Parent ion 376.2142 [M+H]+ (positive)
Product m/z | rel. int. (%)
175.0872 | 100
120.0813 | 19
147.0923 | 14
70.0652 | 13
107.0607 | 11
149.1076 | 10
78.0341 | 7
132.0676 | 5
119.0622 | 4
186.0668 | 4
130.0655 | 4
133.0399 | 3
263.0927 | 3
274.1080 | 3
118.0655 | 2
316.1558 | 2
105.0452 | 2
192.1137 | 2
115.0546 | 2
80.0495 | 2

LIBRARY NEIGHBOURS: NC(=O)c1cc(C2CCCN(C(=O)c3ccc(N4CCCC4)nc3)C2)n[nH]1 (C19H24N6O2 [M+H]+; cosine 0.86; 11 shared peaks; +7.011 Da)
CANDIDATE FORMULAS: C20H30N3O2P (-1.7 ppm), C22H25N5O (+2.7 ppm), C12H31F2N7S2 (+5.0 ppm), C17H25F4N5 (+6.2 ppm); 42 CHNOPSFCl formulas within 10 ppm
FORMULA: C22H25N5O
FRAGMENTS: 175.0872 C10H11N2O+; 149.1076 C9H13N2+; 147.0923 C9H11N2+; 107.0607 C6H7N2+; 70.0652 C4H8N+
DIAGNOSTIC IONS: 70.0652 = pyrrolinium (proline/pyrrolidine immonium)
SMILES: c1ccccc1-c1cc(NC(=O)c2ccc(N3CCCC3)nc2)n(C(C)C)n1
INSTRUMENT: Bruker timsTOF Pro 2
COLLISION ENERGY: 60 eV
CCS: 206.4
